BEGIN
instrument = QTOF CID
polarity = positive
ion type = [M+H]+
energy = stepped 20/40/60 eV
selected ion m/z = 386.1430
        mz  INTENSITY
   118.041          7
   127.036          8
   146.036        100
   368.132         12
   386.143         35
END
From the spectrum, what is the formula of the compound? C19H17F2N5O2
Compound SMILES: O=C(NC1CCCN(Cc2ccc(F)cc2F)C1=O)c1cnn2cccnc12
